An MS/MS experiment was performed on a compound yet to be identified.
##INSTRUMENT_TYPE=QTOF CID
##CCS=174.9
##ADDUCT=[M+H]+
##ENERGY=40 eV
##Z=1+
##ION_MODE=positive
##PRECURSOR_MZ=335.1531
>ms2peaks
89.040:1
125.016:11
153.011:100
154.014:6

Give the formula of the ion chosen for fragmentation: C18H24ClN2O2+. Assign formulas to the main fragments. 153.011 C8H6ClO+; 125.016 C7H6Cl+. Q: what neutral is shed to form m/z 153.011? C10H18N2O. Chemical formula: C18H23ClN2O2. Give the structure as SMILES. CC(=O)N1CCC2CN(C(=O)c3ccc(C)cc3Cl)CC2CC1.
